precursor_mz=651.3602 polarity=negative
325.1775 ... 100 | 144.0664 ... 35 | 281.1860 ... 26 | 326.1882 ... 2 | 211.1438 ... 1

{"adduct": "[2M-H]-", "formula": "C16H26N2O5", "name": "2-[4-(1-butanoylpiperidine-3-carbonyl)morpholin-3-yl]acetic acid", "smiles": "CCCC(=O)N1CCCC(C(=O)N2CCOCC2CC(=O)O)C1", "instrument": "Bruker timsTOF Pro 2", "collision_energy": "40 eV", "ccs": "246.8"}
